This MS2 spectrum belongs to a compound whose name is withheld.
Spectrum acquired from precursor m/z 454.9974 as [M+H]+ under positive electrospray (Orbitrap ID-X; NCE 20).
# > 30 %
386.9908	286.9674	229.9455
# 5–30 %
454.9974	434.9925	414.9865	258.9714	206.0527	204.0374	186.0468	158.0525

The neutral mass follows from [M+H]+ as 454.9974 - 1.0073 = 453.9901 Da.
The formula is C14H11F4IN4O (-2.7 ppm, RDBE 9).
The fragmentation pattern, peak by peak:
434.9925 C14H11F3IN4O+, loss of hydrogen fluoride (FH)
414.9865 C14H10F2IN4O+, loss of F2H2
386.9908 C13H10F2IN4+, loss of CH2F2O
286.9674 C9H8IN2O+, loss of C5H4F4N2
229.9455 C7H5IN+, loss of C7H7F4N3O
204.0374 C7H5F3N3O+, loss of C7H7FIN
158.0525 C6H6F2N3+, loss of C8H6F2INO
Substructure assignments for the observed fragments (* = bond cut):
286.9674 *CC(=O)NN=Cc1cccc(I)c1
229.9455 *N=Cc1cccc(I)c1
Which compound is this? 2-[3,5-bis(difluoromethyl)-1H-pyrazol-1-yl]-N'-(3-iodobenzylidene)acetohydrazide, C14H11F4IN4O, SMILES O=C(Cn1nc(C(F)F)cc1C(F)F)NN=Cc1cccc(I)c1.
